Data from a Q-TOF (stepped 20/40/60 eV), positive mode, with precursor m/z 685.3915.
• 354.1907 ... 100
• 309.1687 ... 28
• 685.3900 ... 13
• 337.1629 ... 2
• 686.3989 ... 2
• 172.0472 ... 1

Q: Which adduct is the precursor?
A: [2M+Na]+
Q: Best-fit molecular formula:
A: C17H25N5O2
Q: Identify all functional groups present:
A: amide; tertiary amine; pyrazole; pyrimidine
Q: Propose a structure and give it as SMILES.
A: NC(=O)CN(CCC1CCCCC1)Cc1cc(=O)n2nccc2[nH]1
